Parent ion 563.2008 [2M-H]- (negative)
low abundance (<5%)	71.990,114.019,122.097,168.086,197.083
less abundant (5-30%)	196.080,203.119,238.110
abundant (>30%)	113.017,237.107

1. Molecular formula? C13H18N2O3S
2. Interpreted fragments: 237.107 C12H17N2OS-, 113.017 C4H5N2S-
3. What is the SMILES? CC1(C)C(C(=O)NCc2nc(C(=O)O)cs2)C1(C)C
4. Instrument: Bruker timsTOF Pro 2
5. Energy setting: 60 eV
6. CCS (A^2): 233.4
